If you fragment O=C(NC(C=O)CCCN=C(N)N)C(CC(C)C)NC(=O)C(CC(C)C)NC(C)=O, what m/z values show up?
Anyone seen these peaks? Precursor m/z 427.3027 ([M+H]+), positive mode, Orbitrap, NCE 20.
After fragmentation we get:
86.0962   22 = C5H12N+ / 99.0915   37 = C5H11N2+ / 141.1135   6 = C6H13N4+ / 142.0977   4 = C6H12N3O+
212.1763   9 = C11H22N3O+ / 221.1423   3 / 237.1716   3 = C12H21N4O+ / 269.1868   4 = C14H25N2O3+
367.2713   28 = C19H35N4O3+ / 409.2939   100 = C20H37N6O3+ / 427.3044   39 = C20H39N6O4+
